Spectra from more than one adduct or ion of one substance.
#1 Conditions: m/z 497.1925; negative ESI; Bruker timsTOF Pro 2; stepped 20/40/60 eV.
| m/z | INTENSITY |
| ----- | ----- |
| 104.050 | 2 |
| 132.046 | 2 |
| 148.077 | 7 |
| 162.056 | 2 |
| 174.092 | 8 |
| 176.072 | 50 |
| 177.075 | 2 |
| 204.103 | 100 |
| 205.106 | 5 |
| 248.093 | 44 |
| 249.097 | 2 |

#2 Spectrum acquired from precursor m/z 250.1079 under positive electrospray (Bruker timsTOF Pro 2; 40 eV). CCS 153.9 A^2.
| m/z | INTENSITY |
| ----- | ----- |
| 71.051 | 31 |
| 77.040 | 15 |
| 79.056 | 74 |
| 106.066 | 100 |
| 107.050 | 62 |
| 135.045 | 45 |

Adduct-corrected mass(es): 249.0999 from 497.1925 as [2M-H]-, 249.1006 from 250.1079 as [M+H]+.
{"formula": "C13H15NO4", "fragments": "from the [M+H]+ precursor, 135.045 C8H7O2+; 107.050 C7H7O+; 106.066 C7H8N+; 79.056 C6H7+; 71.051 C4H7O+", "smiles": "O=C(NC(C(=O)O)c1ccccc1)C1CCCO1"}
